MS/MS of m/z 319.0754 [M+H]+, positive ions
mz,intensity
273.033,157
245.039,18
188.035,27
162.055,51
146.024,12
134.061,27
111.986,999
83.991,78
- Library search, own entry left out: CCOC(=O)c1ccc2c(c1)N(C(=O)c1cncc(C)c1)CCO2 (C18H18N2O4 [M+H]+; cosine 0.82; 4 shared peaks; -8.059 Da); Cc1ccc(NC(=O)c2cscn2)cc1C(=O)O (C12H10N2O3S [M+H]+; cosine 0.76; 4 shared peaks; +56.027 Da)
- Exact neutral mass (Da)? 318.0674
- Composition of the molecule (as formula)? C15H14N2O4S
- Major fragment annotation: 273.033 C13H9N2O3S+; 162.055 C9H8NO2+; 111.986 C4H2NOS+; 83.991 C3H2NS+
- What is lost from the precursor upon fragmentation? C2H6O (ethanol) to 273.033
- Structure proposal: c12cc(C(=O)OCC)ccc1OCCN2C(=O)c1cscn1
- MS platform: Bruker timsTOF Pro 2
- Energy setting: 40 eV
- Collision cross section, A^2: 172.4
